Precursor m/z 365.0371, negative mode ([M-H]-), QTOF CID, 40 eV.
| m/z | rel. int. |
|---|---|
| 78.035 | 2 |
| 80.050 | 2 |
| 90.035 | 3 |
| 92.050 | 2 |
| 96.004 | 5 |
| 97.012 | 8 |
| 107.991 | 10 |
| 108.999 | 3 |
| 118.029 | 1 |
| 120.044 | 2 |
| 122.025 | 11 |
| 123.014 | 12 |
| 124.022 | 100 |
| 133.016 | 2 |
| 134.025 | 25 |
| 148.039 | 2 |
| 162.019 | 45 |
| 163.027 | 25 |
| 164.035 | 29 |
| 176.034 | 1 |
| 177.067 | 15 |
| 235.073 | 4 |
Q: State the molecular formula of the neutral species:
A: C16H15ClN2O4S
Q: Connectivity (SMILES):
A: CN(Cc1ccc(Cl)s1)C(=O)COc1cccc2c1NC(=O)CO2
